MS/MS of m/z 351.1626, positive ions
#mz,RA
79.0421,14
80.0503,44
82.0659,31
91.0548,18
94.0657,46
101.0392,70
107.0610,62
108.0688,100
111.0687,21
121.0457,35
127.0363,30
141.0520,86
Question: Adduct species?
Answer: [M+H]+
Question: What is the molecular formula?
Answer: C17H20F2N4O2
Question: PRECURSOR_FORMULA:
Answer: C17H21F2N4O2+
Question: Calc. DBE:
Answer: 9
Question: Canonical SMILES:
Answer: COC1CN(C(=O)CCc2cccc(F)c2F)CC1c1cn(C)nn1
Question: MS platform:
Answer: Bruker timsTOF Pro 2
Question: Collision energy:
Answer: 60 eV
Question: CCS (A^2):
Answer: 167.3
